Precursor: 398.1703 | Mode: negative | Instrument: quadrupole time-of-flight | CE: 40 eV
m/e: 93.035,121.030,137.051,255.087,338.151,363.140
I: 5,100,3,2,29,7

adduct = [M-H]-
neutral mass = 399.1770
formula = C19H24F3N3O3
fragments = 363.140 C18H19F2N3O3-, 338.151 C19H20N3O3-, 121.030 C7H5O2-, 93.035 C6H5O-
groups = phenol; methoxy; tertiary amine; benzene ring; morpholine; pyrazole; trifluoromethyl
smiles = COc1ccc(CN2CCOCC2c2c(C)nn(CC(F)(F)F)c2C)cc1O
